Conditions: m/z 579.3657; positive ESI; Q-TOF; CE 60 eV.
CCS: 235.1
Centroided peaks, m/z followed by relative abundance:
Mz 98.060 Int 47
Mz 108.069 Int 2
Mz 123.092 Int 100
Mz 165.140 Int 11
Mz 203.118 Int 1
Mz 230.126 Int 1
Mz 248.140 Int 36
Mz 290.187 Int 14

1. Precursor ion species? [2M+H]+
2. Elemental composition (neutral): C16H23N3O2
3. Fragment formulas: 290.187 C16H24N3O2+, 248.140 C13H18N3O2+, 165.140 C10H17N2+, 123.092 C7H11N2+, 98.060 C5H8NO+
4. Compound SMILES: CC(C)N(C)c1cccc(NC(=O)C2CCCC(=O)N2)c1
5. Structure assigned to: (2R)-N-{3-[methyl(propan-2-yl)amino]phenyl}-6-oxopiperidine-2-carboxamide
